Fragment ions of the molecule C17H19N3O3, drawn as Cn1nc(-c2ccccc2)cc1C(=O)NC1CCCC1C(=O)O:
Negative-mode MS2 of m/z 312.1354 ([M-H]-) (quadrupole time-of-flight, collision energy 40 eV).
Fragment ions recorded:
strong (>30%): 110.061 [C6H8NO-] 157.075 [C7H11NO3-] 312.134 [C17H18N3O3-]
medium (5-30%): 111.043 [C6H7O2-] 136.042 [C7H6NO2-] 154.049 [C7H8NO3-] 200.082 [C11H10N3O-] 201.081
weak (<5%): 83.050 [C5H7O-]
CCS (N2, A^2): 193.0
